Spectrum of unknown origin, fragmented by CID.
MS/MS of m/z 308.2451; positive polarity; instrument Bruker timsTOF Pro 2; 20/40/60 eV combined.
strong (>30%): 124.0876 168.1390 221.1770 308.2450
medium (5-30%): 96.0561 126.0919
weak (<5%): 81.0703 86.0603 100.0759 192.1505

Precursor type [M+H]+; M(neutral) = 308.2451 - 1.0073 = 307.2378 Da.
How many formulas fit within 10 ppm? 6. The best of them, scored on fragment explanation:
C13H30FN5O2 -1.7 ppm, 68%
C16H29N5O +2.0 ppm, 100%
C14H34N3O2P -3.4 ppm, 36%
Fragments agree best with C16H29N5O, which has 5 rings plus double bonds and a +2.0 ppm error.
Peak-by-peak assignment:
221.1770 C12H21N4+, loss of morpholine (C4H9NO)
168.1390 C10H18NO+, loss of C6H12N4
126.0919 C7H12NO+, loss of C9H18N4
124.0876 C6H10N3+, loss of C10H20N2O
96.0561 C4H6N3+, loss of C12H24N2O
Likely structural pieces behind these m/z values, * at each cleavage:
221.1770 *C1CCCCC1NCc1nn(CC)nc1C
168.1390 *C1CCCCC1N1CCOCC1
126.0919 *CCC(*)N1CCOCC1
124.0876 *Cc1nn(CC)nc1C
It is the C16H29N5O compound drawn as CCn1nc(C)c(CNC2CCCCC2N2CCOCC2)n1.
